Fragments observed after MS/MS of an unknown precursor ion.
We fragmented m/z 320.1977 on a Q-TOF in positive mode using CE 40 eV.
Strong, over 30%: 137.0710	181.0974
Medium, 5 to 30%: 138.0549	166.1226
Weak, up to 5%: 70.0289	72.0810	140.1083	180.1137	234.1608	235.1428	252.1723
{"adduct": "[M+H]+", "formula": "C17H25N3O3", "smiles": "CC(C)c1cc(C(=O)N2CCN(C(=O)C3CC3)CC2(C)C)no1"}
